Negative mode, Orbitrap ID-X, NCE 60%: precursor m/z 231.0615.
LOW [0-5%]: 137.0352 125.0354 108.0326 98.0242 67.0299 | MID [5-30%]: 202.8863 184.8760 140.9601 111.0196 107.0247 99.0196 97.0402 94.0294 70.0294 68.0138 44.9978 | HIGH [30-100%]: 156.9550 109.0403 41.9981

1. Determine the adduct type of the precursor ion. [M-H]-
2. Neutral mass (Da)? 232.0695
3. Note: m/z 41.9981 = CNO-
4. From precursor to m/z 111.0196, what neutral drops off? C4H8O4
5. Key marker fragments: 41.9981 = cyanate
6. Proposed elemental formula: C8H12N2O6
7. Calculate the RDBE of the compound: 4
8. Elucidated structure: O=C1NC2C(O)C(O)C(O)C(CO)N2C1=O
9. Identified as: kifunensine
